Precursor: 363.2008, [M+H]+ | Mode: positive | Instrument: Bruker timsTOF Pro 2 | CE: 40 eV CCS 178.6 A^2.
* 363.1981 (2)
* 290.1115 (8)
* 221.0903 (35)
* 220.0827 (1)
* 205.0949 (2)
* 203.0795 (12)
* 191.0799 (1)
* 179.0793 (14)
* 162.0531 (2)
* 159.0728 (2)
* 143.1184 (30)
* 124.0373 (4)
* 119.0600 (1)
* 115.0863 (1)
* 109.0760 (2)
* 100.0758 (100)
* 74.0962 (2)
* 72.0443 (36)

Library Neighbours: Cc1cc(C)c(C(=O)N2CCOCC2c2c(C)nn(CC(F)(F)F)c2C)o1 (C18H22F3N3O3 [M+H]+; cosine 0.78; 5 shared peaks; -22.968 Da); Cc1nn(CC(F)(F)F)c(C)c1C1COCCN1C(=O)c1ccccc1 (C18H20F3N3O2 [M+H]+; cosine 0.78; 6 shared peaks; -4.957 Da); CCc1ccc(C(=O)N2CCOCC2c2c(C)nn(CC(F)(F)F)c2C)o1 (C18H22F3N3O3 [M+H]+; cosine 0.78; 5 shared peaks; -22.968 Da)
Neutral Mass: 362.1930
Candidate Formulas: C16H25F3N4O2 (+1.6 ppm), C10H27FN6O7 (+2.8 ppm), C19H24F2N4O (+4.7 ppm), C13H26N6O6 (+5.9 ppm), C16H31ClN4OS (+7.8 ppm); 46 CHNOPSFCl formulas within 10 ppm
Formula: C16H25F3N4O2
Smiles: CCN(CC)C(=O)N1CCOCC1c1c(C)nn(CC(F)(F)F)c1C
